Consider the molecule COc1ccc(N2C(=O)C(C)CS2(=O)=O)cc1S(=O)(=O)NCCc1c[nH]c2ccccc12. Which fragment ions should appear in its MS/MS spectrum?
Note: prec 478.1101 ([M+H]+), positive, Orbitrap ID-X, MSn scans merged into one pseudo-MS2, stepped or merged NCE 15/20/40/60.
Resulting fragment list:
# DOMINANT [>30%]
144.081 [C10H10N+]
# INTERMEDIATE [5-30%]
115.054 [C9H7+]; 143.073 [C10H9N+]; 117.070; 91.054 [C7H7+]; 117.057 [C8H7N+]
# MINOR [<5%]
89.038 [C7H5+]; 77.038 [C6H5+]; 145.065; 65.038; 90.046 [C7H6+]; 63.023; 116.062; 142.065 [C10H8N+]
